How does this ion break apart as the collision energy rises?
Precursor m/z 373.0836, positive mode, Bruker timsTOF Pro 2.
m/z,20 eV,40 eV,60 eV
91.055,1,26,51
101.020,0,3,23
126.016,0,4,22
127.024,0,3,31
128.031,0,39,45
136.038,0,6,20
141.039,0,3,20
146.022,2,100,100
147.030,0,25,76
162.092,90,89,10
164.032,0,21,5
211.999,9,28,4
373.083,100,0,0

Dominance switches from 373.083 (C16H16F3N2O3S+) to 146.022 (C6H3F3N+) across the collision energy range.
Adduct: [M+H]+
Fragments: 211.999 C6H5F3NO2S+; 162.092 C10H12NO+; 146.022 C6H3F3N+; 128.031 C6H4F2N+
Formula: C16H15F3N2O3S
Smiles: O=S(=O)(c1ccc(C(F)(F)F)nc1)N1CCOCC1c1ccccc1
